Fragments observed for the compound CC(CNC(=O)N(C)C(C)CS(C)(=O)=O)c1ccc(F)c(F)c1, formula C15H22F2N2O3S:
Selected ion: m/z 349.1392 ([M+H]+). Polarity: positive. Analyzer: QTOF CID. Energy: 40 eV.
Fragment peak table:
large (over 30%): 152.075 [C5H14NO2S+], 95.016 [C2H7O2S+] | medium (5 to 30%): 72.081 [C4H10N+], 127.036 [C7H5F2+], 121.032 [C4H9O2S+], 154.071 | small (up to 5%): 97.012
CCS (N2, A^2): 174.6
